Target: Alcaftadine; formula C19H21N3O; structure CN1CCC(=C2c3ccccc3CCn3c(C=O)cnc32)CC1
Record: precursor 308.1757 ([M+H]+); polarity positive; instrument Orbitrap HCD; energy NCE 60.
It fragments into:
44.0494   100.0; 250.1102   80.4; 261.1025   76.6; 249.1024   57.1; 265.1337   55.9
262.1103   32.4; 235.0868   29.3; 275.1185   28.1
